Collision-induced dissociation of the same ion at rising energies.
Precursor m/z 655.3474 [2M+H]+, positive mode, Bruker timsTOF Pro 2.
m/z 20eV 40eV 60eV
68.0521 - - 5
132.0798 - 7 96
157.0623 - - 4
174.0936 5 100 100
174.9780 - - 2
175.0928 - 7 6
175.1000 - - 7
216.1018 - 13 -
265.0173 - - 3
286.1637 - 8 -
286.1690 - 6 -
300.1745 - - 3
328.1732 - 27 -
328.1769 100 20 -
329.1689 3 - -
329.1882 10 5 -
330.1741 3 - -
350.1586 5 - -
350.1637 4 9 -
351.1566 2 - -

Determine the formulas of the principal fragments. 328.1769 C17H22N5O2+, 216.1018 C13H14NO2+, 132.0798 C9H10N+
Provide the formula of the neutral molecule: C17H21N5O2
Resolved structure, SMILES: CC(=O)N1CCc2ccccc2C1CC(=O)NCc1cnnn1C
